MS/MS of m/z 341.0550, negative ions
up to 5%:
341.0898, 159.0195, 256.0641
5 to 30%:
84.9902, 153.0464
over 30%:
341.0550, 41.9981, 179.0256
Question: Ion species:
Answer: [M-H]-
Question: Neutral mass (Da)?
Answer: 342.0628
Question: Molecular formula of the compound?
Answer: C15H10F4N2O3
Question: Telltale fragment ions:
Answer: 41.9981 = cyanate
Question: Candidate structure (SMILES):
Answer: N(C(=O)c1ccccc1OC(F)(F)F)c1ccc(F)c(C(N)=O)c1
Question: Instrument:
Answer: Orbitrap ID-X
Question: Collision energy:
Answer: 20% (normalized)
